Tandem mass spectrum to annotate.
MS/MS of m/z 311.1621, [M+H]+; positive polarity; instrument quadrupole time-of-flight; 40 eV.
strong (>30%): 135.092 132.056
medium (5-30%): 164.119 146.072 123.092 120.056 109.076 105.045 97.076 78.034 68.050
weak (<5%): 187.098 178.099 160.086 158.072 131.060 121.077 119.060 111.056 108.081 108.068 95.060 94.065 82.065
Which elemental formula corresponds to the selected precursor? C16H19N6O+
What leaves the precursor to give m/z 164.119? C7H5N3O
Formula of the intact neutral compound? C16H18N6O
Give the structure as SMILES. c1(-c2cccnc2)noc(CN2CC(n3nc(C)cc3C)C2)n1
